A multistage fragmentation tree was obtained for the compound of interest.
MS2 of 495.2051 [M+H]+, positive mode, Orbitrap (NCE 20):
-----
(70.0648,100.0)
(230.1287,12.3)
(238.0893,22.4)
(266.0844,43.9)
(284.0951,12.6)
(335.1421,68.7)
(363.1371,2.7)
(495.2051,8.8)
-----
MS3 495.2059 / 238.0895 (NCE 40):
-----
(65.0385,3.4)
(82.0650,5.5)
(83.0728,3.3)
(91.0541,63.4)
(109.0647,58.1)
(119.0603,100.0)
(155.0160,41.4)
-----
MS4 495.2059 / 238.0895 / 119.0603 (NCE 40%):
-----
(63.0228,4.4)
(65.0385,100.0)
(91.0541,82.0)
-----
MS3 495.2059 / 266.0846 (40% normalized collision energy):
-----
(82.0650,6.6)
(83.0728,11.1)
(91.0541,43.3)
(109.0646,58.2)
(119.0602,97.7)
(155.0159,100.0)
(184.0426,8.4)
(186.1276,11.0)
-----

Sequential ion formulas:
C26H31N4O4S+, minus C14H15N3O2 gives C12H16NO2S+
C26H31N4O4S+, minus C13H15N3O gives C13H16NO3S+
{"formula": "C26H30N4O4S", "smiles": "Cc1ccc(S(=O)(=O)N2CCCC(C(=O)N3CCCC3c3nc(-c4ccccc4C)no3)C2)cc1", "name": "1-(4-METHYLBENZENESULFONYL)-3-{2-[3-(2-METHYLPHENYL)-1,2,4-OXADIAZOL-5-YL]PYRROLIDINE-1-CARBONYL}PIPERIDINE"}
